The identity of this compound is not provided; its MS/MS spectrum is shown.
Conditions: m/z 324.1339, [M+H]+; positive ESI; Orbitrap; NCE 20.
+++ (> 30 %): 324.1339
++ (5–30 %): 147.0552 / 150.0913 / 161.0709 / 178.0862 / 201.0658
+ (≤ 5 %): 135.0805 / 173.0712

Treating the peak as [M+H]+ leaves a neutral of 324.1339 - 1.0073 = 323.1266 Da.
Candidate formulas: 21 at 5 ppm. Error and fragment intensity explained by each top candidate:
C18H17N3O3 -1.1 ppm, 100%
C13H18ClN7O +1.5 ppm, 100%
C12H18N7O2P +2.1 ppm, 100%
Candidate C18H17N3O3 preferred (-1.1 ppm, RDBE 12); candidates such as C13H18ClN7O achieve the same coverage only with more heteroatom kinds.
Peak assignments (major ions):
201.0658 C11H9N2O2+, loss of C7H9NO
178.0862 C10H12NO2+, loss of C8H6N2O
161.0709 C9H9N2O+, loss of C9H9NO2
150.0913 C9H12NO+, loss of C9H6N2O2
147.0552 C8H7N2O+, loss of C10H11NO2
Likely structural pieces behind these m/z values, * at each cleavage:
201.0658 *C(=O)C(C)n1cnc2ccccc2c1=O
178.0862 *C(C)C(=O)Nc1ccccc1OC
161.0709 *C(*)n1cnc2ccccc2c1=O
150.0913 *c1ccccc1NC(=O)C(*)C
Compound: COc1ccccc1NC(=O)C(C)n1cnc2ccccc2c1=O; Formula: C18H17N3O3
